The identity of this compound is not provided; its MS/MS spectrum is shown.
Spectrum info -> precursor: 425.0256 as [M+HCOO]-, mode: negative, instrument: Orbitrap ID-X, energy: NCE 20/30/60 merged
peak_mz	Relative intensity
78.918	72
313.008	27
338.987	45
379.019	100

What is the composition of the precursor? C19H14BrN4O3-
Diagnostic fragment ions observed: 78.918 = bromide
Formula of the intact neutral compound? C18H13BrN4O
Rings/DBs: 14
What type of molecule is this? Benzodiazines
Structural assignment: CC#CC(=O)Nc1ccc2ncnc(Nc3cccc(Br)c3)c2c1
